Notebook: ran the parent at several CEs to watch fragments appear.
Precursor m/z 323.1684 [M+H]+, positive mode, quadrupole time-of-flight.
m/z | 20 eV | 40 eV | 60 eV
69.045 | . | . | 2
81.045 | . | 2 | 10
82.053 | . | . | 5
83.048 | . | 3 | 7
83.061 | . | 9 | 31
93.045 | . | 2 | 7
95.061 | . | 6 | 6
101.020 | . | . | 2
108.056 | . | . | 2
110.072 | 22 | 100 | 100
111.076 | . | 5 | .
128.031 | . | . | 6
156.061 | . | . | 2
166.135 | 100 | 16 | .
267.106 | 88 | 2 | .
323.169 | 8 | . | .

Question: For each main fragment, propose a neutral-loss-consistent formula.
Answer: 267.106 C12H13F2N4O+, 110.072 C5H8N3+
Question: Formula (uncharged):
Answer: C16H20F2N4O
Question: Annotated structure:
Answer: CC(Nc1cnn(C(C)(C)C)c1)C(=O)Nc1ccc(F)cc1F
